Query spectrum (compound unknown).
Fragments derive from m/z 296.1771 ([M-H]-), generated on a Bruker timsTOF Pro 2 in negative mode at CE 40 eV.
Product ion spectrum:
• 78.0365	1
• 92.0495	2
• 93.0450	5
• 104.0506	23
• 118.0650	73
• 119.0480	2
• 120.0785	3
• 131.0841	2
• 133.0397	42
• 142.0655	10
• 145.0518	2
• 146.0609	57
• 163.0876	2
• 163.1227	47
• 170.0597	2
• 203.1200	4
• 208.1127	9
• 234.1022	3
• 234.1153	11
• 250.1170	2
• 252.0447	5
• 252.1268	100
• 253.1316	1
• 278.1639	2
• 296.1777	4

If [M-H]- is correct, the neutral compound is 296.1771 + 1.0073 = 297.1844 Da.
Accurate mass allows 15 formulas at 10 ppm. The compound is C18H23N3O (+0.9 ppm, 9 rings plus double bonds).
Observed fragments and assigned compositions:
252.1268 C16H16N2O-, loss of C2H6N
163.1227 C10H15N2-, loss of C8H7NO
146.0609 C9H8NO-, loss of C9H14N2
118.0650 C8H8N-, loss of C10H14N2O
104.0506 C7H6N-, loss of C11H16N2O
Substructure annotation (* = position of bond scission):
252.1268 *Cc1ccc(NC(=O)CCc2ccncc2)c(C)c1
163.1227 *Nc1ccc(CN(C)C)cc1C
118.0650 *Cc1ccc(N*)c(C)c1
104.0506 *CCc1ccncc1
Correct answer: Cc1cc(CN(C)C)ccc1NC(=O)CCc1ccncc1 with formula C18H23N3O
